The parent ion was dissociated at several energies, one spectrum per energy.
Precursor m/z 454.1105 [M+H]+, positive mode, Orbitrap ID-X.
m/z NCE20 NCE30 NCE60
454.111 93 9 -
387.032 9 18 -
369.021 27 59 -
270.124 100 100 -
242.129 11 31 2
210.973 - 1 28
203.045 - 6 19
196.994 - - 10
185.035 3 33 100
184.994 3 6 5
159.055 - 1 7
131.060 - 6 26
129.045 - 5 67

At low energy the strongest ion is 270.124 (C15H16N3O2+), but at high energy 185.035 (C10H5N2O2+) outgrows it.
Q: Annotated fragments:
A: 369.021 C17H10ClN4O2S+; 270.124 C15H16N3O2+; 242.129 C14H16N3O+; 210.973 C8H4ClN2OS+; 185.035 C10H5N2O2+; 131.060 C8H7N2+; 129.045 C8H5N2+
Q: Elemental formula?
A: C22H20ClN5O2S
Q: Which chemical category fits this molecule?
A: Indazoles
Q: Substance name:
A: N~1~-(6-CHLORO-1,3-BENZOTHIAZOL-2-YL)-2-[3-(PIPERIDINOCARBONYL)-1H-INDAZOL-1-YL]ACETAMIDE
Q: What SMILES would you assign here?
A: O=C(Cn1nc(C(=O)N2CCCCC2)c2ccccc21)Nc1nc2ccc(Cl)cc2s1
